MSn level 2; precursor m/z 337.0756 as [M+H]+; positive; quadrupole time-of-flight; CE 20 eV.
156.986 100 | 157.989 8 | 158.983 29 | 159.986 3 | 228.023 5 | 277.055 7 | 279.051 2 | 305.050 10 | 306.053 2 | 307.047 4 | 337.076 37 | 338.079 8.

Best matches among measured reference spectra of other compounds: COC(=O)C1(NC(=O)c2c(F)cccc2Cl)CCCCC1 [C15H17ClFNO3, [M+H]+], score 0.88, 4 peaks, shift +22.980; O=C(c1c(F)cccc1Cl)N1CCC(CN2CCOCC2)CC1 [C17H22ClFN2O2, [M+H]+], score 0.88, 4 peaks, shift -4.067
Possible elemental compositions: C25H8N2 (-1.3 ppm), C16H14ClFN2O3 (+1.9 ppm), C12H13ClN8S (+3.2 ppm), C9H13FN6O5S (+9.2 ppm); 108 CHNOPSFCl formulas within 10 ppm
Composition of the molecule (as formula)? C16H14ClFN2O3
What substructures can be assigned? ester, amide, methoxy, benzene ring, pyridine, aryl fluoride, aryl chloride
Which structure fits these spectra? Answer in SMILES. n1c(C)cccc1N(CC(=O)OC)C(=O)c1cccc(F)c1Cl
